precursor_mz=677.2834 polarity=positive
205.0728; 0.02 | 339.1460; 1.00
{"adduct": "[2M+H]+", "formula": "C18H18N4O3", "name": "8-(2-methyl-2-phenylmorpholine-4-carbonyl)-2H,3H-[1,2,4]triazolo[4,3-a]pyridin-3-one", "smiles": "CC1(c2ccccc2)CN(C(=O)c2cccn3c(=O)[nH]nc23)CCO1", "instrument": "Bruker timsTOF Pro 2", "collision_energy": "20 eV", "ccs": "239.7"}
